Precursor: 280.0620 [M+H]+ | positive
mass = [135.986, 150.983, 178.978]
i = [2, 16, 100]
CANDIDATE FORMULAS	C11H12F3NO2S (+2.3 ppm), C9H9N7O2S (+3.2 ppm), C12H11FN3O2P (-9.2 ppm), C7H15ClFNO7 (+9.4 ppm); 34 CHNOPSFCl formulas within 10 ppm
FORMULA	C11H12F3NO2S
FRAGMENTS	178.978 C6H2F3OS+; 150.983 C5H2F3S+
RDBE	5
SMILES	O=C(c1cscc1C(F)(F)F)N1CC(CCO)C1
INSTRUMENT	Bruker timsTOF Pro 2
COLLISION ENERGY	40 eV
CCS	152.9
